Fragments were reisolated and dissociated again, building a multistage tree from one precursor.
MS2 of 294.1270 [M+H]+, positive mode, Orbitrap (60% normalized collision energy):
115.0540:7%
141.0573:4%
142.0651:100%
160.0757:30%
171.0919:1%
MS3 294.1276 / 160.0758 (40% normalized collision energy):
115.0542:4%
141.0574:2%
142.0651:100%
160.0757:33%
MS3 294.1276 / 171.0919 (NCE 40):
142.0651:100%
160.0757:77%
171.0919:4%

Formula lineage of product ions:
C14H20N3O2S+, minus C3H9NO2S gives C11H11N2+
{"formula": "C14H19N3O2S", "smiles": "O=S(=O)(CCNCc1cccc2cccnc12)N(C)C"}
